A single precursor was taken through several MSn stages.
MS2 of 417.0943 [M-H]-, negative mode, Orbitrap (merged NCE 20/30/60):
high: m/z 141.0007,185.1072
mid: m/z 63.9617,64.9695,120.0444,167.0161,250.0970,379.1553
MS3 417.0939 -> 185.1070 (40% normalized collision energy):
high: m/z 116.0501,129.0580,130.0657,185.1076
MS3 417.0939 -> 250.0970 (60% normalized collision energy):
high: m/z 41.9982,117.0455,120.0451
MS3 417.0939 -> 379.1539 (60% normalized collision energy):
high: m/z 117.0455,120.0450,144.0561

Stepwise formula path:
C20H21N2O4S2- -(C8H8O4S2)-> C12H13N2-
1. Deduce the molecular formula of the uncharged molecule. C20H22N2O4S2
2. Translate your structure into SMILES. c1(S(=O)(=O)C2CS(=O)(=O)CC2NCCc2c[nH]c3ccccc23)ccccc1
